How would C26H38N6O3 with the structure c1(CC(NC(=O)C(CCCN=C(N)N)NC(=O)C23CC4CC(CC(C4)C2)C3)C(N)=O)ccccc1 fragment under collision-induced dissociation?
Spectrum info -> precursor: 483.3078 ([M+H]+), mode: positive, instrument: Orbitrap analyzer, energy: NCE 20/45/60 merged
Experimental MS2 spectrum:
LARGE, over 30% | 135.117
MEDIUM, 5 to 30% | 70.065 / 483.308 / 114.102 / 180.138 / 120.081 / 112.087 / 274.192 / 165.102 / 302.187 / 72.081 / 319.214 / 130.097 / 97.076 / 259.181
SMALL, up to 5% | 113.071
